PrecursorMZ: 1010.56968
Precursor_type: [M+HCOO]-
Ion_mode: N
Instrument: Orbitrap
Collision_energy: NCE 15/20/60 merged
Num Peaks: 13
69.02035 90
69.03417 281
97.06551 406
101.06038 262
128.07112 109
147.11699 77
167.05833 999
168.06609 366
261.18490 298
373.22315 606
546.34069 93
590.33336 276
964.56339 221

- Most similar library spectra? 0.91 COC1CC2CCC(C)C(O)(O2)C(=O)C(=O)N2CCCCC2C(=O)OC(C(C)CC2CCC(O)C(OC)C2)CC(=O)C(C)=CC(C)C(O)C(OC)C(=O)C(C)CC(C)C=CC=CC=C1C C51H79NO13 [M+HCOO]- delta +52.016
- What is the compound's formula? C52H79N5O12
- Assign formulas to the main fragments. 964.56339 C52H78N5O12-, 69.02035 CHN4-
- Which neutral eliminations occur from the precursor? CH2O2 (formic acid from the adduct) to 964.56339
- Please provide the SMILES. COC1CC2CCC(C)C(O)(O2)C(=O)C(=O)N2CCCCC2C(=O)OC(C(C)CC2CCC(n3ncnn3)C(OC)C2)CC(=O)C(C)C=C(C)C(O)C(OC)C(=O)C(C)CC(C)C=CC=CC=C1C
- Name: 42-(2-Tetrazolyl)rapamycin
